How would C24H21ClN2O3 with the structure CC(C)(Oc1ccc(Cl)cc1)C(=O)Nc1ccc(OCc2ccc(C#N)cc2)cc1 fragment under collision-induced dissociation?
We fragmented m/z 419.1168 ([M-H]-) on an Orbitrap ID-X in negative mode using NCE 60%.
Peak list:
- DOMINANT (> 30 %): 126.9952 [C6H4ClO-]
- INTERMEDIATE (5–30 %): 44.9978 131.0497 [C9H7O-] 134.0243 [C7H4NO2-] 174.0554 [C10H8NO2-] 175.0632
